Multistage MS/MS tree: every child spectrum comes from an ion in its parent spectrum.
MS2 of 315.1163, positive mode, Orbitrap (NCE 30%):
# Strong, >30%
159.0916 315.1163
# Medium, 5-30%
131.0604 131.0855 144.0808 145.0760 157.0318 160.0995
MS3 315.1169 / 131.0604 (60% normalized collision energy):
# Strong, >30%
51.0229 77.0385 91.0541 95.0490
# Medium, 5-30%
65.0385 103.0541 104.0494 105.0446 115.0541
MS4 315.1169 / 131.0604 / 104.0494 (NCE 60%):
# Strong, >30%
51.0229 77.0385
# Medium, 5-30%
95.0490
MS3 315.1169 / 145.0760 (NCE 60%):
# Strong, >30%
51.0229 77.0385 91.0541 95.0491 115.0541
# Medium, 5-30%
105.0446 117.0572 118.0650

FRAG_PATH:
C17H19N2O2S+, minus C9H12O2S gives C8H7N2+, minus CHN gives C7H6N+
C17H19N2O2S+, minus C8H10O2S gives C9H9N2+
Adduct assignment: [M+H]+. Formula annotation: C17H18N2O2S. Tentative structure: Cc1ccc(S(=O)(=O)NN=C(c2ccccc2)C2CC2)cc1.
